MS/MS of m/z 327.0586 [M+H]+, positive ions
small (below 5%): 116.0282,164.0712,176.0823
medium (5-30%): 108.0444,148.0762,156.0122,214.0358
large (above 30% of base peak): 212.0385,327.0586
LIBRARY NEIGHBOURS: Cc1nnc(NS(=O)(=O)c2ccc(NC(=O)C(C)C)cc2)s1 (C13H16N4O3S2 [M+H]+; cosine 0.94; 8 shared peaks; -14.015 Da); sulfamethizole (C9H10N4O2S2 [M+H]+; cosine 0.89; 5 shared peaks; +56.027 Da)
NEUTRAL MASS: 326.0507
FORMULA: C12H14N4O3S2
PRECURSOR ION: C12H15N4O3S2+
RDBE: 8
GROUPS: amide, sulfonamide, benzene ring
SMILES: CCC(=O)Nc1ccc(S(=O)(=O)Nc2nnc(C)s2)cc1
INSTRUMENT: Bruker timsTOF Pro 2
COLLISION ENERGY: 20 eV
CCS: 177.6
